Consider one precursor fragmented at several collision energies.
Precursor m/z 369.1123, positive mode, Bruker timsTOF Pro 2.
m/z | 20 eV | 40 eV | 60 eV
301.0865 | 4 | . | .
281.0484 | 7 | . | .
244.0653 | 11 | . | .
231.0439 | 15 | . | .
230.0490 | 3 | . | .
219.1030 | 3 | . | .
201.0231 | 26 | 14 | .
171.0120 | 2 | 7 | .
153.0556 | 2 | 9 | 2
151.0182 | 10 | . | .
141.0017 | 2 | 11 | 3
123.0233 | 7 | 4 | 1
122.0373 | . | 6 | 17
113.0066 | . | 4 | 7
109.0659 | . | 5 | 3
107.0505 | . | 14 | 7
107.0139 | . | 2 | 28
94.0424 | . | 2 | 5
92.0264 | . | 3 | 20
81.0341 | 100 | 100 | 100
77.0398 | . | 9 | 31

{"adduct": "[M+H]+", "fragments": "244.0653 C10H14NO4S+, 201.0231 C8H9O4S+, 141.0017 C6H5O2S+, 122.0373 C7H6O2+, 107.0505 C7H7O+, 107.0139 C6H3O2+, 92.0264 C6H4O+, 81.0341 C5H5O+", "formula": "C16H20N2O6S", "smiles": "COc1cccc(OC)c1S(=O)(=O)N(C)CC(=O)NCc1ccco1"}
